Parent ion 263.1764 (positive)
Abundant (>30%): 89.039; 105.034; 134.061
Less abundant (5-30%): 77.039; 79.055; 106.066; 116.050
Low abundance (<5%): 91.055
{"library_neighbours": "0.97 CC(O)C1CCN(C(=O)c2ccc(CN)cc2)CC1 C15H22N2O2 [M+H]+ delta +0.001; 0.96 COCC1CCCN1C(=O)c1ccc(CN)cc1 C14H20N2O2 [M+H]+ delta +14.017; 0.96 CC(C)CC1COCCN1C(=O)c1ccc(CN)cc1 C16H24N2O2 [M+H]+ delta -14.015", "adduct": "[M+H]+", "formula": "C15H22N2O2", "fragments": "134.061 C8H8NO+; 116.050 C8H6N+; 106.066 C7H8N+; 105.034 C7H5O+; 89.039 C7H5+", "diagnostic_ions": "105.034 = benzoyl; 91.055 = benzyl/tropylium; 77.039 = phenyl", "rdbe": "6", "smiles": "CCOC1CCCN(C(=O)c2ccc(CN)cc2)C1", "instrument": "Bruker timsTOF Pro 2", "collision_energy": "40 eV", "ccs": "161.9"}
